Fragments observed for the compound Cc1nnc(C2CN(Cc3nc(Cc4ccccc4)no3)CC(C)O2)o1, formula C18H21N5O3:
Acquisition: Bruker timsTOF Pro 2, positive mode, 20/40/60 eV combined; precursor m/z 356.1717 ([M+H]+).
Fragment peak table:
**S (>30%)** 112.0764,196.1089
**M (5-30%)** 111.0561
**W (<5%)** 84.0818,356.1723
CCS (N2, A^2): 175.6
